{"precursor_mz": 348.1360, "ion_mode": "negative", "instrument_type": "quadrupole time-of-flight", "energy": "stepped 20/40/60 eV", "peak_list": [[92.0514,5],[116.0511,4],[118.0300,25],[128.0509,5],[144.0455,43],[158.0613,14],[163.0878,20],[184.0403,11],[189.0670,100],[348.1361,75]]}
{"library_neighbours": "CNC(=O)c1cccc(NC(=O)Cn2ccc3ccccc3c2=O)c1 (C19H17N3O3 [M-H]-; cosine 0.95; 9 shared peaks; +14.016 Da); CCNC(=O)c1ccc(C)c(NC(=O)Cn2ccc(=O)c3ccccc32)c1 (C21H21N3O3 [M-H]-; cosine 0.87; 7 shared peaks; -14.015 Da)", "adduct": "[M-H]-", "candidate_formulas": "C14H25Cl2N5O (-1.0 ppm), C11H21FN7O3P (+1.5 ppm), C20H19N3O3 (+1.8 ppm), C15H25FNO5P (-6.2 ppm); 65 CHNOPSFCl formulas within 10 ppm", "formula": "C20H19N3O3", "fragments": "189.0670 C10H9N2O2-, 184.0403 C11H6NO2-, 163.0878 C9H11N2O-, 158.0613 C10H8NO-, 144.0455 C9H6NO-, 128.0509 C9H6N-, 118.0300 C7H4NO-, 92.0514 C6H6N-", "smiles": "CCNC(=O)c1cccc(NC(=O)Cn2c(=O)ccc3ccccc32)c1", "name": "N-ethyl-3-[2-(2-oxo-1,2-dihydroquinolin-1-yl)acetamido]benzamide"}
